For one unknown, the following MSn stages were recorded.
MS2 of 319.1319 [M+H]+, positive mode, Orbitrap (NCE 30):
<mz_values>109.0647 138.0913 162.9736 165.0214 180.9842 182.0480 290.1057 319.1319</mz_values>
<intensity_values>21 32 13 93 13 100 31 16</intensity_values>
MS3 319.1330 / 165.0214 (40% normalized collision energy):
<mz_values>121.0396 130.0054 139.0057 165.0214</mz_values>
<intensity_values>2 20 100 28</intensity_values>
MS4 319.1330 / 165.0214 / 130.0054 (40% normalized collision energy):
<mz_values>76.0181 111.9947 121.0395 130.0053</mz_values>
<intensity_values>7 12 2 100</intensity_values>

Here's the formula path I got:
C16H20ClN4O+, minus C8H14N2O gives C8H6ClN2+
1. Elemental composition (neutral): C16H19ClN4O
2. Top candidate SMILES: O=C(NCc1cn2cc(Cl)ccc2n1)C1CC12CCNCC2
